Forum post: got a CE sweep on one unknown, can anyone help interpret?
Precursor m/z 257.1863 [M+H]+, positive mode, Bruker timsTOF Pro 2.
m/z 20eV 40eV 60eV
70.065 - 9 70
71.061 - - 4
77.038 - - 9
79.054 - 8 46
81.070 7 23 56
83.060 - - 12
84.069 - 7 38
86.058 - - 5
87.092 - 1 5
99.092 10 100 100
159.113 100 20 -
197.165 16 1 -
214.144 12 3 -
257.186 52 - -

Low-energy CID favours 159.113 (C7H15N2O2+), whereas high-energy CID favours 99.092 (C5H11N2+).
FRAGMENTS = 214.144 C11H20NO3+, 197.165 C11H21N2O+, 159.113 C7H15N2O2+, 99.092 C5H11N2+, 84.069 C4H8N2+, 83.060 C4H7N2+, 81.070 C6H9+, 79.054 C6H7+
FORMULA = C13H24N2O3
SMILES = CC(C)CCC(=O)N1CCN(CCC(=O)O)CC1
NAME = 3-[4-(4-methylpentanoyl)piperazin-1-yl]propanoic acid
